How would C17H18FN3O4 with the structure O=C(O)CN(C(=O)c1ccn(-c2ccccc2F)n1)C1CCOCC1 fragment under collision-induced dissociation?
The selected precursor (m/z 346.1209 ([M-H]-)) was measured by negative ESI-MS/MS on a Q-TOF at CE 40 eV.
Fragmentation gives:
110.040|0.11
141.046|1.00 "C9H5N2-"
161.051|0.07 "C9H6FN2-"
161.056|0.06
346.121|0.05 "C17H17FN3O4-"
